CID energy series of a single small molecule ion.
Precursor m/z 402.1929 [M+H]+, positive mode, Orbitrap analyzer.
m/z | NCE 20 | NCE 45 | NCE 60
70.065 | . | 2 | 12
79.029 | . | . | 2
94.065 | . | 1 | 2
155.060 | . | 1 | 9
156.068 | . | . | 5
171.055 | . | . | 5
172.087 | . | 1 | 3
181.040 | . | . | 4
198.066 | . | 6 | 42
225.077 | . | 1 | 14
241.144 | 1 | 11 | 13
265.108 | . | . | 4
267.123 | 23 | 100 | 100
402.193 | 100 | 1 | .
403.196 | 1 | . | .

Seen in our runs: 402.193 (C23H24N5O2+) tops the low-energy scan, 267.123 (C15H15N4O+) tops the high-energy scan.
Assign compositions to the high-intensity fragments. 267.123 C15H15N4O+; 241.144 C14H17N4+; 225.077 C12H9N4O+; 198.066 C11H8N3O+; 70.065 C4H8N+. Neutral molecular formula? C23H23N5O2. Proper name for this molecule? 3-(3-ACETYLPHENYL)-1-{3-[6-(PYRROLIDIN-1-YL)PYRIDAZIN-3-YL]PHENYL}UREA. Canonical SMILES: c1ccc(NC(=O)Nc2cccc(-c3ccc(N4CCCC4)nn3)c2)cc1C(C)=O.
